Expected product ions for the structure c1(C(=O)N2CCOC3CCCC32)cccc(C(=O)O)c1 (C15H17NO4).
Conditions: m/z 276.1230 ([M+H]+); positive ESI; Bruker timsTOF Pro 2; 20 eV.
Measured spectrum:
110.0965 73
149.0238 999
192.0659 59
193.0503 390
276.1236 840
Collision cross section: 163.0
